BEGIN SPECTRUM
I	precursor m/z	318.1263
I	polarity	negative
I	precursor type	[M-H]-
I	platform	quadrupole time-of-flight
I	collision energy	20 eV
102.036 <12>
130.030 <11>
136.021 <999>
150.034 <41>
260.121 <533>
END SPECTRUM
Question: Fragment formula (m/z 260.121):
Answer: C14H15FN3O-
Question: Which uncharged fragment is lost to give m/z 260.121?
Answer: C2H2O2
Question: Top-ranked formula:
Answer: C16H18FN3O3
Question: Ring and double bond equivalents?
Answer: 9
Question: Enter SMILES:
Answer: N#Cc1ccc(OCC(=O)NCCCN2CCCC2=O)cc1F
